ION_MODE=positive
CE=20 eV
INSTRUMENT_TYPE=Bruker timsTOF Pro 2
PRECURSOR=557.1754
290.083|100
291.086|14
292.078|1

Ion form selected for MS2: [2M+Na]+. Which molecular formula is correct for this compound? C13H17NO3S. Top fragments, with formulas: 290.083 C13H17NNaO3S+.
